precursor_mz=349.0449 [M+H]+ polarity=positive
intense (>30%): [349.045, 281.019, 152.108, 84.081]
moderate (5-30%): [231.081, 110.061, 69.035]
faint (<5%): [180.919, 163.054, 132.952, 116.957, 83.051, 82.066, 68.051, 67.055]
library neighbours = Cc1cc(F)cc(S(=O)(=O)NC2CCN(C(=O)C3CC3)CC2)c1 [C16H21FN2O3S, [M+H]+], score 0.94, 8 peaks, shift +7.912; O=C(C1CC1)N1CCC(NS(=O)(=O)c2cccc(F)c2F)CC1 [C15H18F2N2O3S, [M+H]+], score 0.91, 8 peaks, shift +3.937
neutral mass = 348.0369
formula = C13H17ClN2O3S2
smiles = O=C(C1CC1)N1CCC(NS(=O)(=O)c2sccc2Cl)CC1
instrument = Bruker timsTOF Pro 2
collision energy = 20/40/60 eV combined
ccs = 170.9
